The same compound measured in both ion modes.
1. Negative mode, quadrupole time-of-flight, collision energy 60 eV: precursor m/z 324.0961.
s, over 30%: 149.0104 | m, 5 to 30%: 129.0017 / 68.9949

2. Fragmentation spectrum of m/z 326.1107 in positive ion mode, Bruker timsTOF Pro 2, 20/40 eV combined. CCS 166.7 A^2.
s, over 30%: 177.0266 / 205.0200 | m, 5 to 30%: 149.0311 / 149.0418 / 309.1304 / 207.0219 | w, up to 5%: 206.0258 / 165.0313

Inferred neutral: 325.1034 from 324.0961 as [M-H]-; 325.1034 from 326.1107 as [M+H]+
1. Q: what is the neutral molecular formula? C15H14F3N3O2
2. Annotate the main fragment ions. from the [M-H]- precursor, 129.0017 C5HF2NO-, 68.9949 CF3-
3. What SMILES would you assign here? CCc1ccccc1NC(=O)Cn1nc(C(F)(F)F)ccc1=O
